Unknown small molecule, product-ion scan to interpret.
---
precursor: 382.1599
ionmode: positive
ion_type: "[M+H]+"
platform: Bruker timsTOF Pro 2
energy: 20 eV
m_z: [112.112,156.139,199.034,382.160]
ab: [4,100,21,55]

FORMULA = C18H24FN3O3S
SMILES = COc1cc(F)cc2sc(NC(=O)C(NC3CCOCC3)C(C)C)nc12
NAME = N-(6-fluoro-4-methoxy-1,3-benzothiazol-2-yl)-3-methyl-2-[(oxan-4-yl)amino]butanamide
